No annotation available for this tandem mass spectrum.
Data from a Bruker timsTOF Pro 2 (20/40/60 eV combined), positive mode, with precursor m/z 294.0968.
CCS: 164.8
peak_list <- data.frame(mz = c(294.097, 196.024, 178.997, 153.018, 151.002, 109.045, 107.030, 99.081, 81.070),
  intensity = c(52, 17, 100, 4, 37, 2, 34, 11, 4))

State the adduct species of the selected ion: [M+H]+. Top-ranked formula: C15H16FNO2S. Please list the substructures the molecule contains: amide, benzene ring, thiophene, aryl fluoride. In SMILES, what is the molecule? CC(NC(=O)c1cc2c(F)cccc2s1)C1CCCO1.
